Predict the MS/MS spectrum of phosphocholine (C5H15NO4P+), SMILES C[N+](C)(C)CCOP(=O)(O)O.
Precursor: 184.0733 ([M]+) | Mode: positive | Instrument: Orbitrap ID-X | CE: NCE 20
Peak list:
{"mz": 60.0805, "int": 0.13} C3H10N+ / {"mz": 86.0960, "int": 0.53} C5H12N+ / {"mz": 123.9913, "int": 0.03} C2H5O4P+ / {"mz": 124.9995, "int": 0.29} C2H6O4P+ / {"mz": 184.0733, "int": 1.00} C5H15NO4P+
